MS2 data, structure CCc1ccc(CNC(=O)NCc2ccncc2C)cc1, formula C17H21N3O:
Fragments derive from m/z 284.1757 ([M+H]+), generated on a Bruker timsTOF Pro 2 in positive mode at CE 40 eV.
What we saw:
strong (>30%): 149.072 [C8H9N2O+]
medium (5-30%): 121.077 [C7H9N2+] 107.074 [C7H9N+] 119.086 [C9H11+] 94.066 [C6H8N+] 106.066 [C7H8N+]
weak (<5%): 91.055 [C7H7+] 119.061 [C7H7N2+]
CCS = 174.9
